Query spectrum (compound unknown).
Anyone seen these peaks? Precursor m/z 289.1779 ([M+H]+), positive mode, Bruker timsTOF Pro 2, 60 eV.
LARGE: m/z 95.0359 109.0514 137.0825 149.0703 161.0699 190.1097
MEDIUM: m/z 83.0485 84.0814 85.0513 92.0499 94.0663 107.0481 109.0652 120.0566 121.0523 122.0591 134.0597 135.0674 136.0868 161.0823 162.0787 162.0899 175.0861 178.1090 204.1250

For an [M+H]+ ion, the uncharged species has mass 289.1779 - 1.0073 = 288.1706 Da.
Exam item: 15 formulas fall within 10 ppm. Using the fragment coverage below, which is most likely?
C14H20N6O +2.7 ppm, 100%
C12H25N4O2P -3.1 ppm, 71%
C13H24N2O5 +7.3 ppm, 62%
Assigned: C14H20N6O; ppm error +2.7; rings + double bonds 8.
Explaining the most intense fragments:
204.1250 C10H14N5+, loss of C4H7NO
190.1097 C9H12N5+, loss of C5H9NO
178.1090 C8H12N5+, loss of C6H9NO
162.0787 C7H8N5+, loss of C7H13NO
161.0823 C8H9N4+, loss of C6H12N2O
135.0674 C6H7N4+, loss of C8H14N2O
121.0523 C5H5N4+, loss of C9H16N2O
94.0663 C6H8N+, loss of C8H13N5O
84.0814 C5H10N+, loss of C9H11N5O
All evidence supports C14H20N6O with the connectivity c12ncnn1c(N1CCCNC(=O)C1C)cc(CCC)n2.
